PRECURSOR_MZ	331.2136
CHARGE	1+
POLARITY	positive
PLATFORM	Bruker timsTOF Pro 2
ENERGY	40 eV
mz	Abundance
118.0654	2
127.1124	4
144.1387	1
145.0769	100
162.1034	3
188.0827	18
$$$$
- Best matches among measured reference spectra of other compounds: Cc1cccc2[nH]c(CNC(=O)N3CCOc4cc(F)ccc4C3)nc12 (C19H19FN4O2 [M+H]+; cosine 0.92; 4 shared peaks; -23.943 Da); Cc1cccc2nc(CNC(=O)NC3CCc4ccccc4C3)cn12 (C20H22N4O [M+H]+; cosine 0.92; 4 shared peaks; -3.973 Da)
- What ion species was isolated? [M+H]+
- What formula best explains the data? C18H26N4O2
- Can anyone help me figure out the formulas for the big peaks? 188.0827 C10H10N3O+, 145.0769 C9H9N2+, 127.1124 C8H15O+
- Predicted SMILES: Cc1cccc2[nH]c(CNC(=O)NCCCC3CCCCO3)nc12
